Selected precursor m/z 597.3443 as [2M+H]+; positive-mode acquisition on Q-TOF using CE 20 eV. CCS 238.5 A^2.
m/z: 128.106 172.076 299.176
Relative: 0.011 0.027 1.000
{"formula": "C18H22N2O2", "precursor_ion": "C36H45N4O4+", "fragments": "299.176 C18H23N2O2+", "smiles": "Cc1ccc2[nH]c(C(=O)N3CCCC4OCCC43)cc2c1C"}
